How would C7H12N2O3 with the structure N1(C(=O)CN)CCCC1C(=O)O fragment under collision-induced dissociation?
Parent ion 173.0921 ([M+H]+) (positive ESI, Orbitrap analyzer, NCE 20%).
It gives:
strong [30-100%] at m/z 116.0703 [C5H10NO2+].
medium [5-30%] at m/z 70.0648 [C4H8N+], 127.0864 [C6H11N2O+], 173.0923 [C7H13N2O3+].
